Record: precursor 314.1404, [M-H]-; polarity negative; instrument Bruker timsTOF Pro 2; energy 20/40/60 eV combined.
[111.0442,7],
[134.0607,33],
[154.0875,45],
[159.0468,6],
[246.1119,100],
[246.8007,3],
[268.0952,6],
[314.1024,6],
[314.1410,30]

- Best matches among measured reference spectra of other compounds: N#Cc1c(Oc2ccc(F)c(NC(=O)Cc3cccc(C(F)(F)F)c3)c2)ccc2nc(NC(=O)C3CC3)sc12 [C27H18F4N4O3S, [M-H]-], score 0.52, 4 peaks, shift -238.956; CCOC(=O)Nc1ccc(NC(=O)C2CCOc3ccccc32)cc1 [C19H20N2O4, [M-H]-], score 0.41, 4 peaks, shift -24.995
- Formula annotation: C18H21NO4
- Product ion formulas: 246.1119 C14H16NO3-, 159.0468 C10H7O2-, 154.0875 C8H12NO2-, 134.0607 C8H8NO-, 111.0442 C6H7O2-
- Inferred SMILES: c12cc(CC(=O)N3CCC4(CC3)CC4C(=O)O)ccc1OCC2
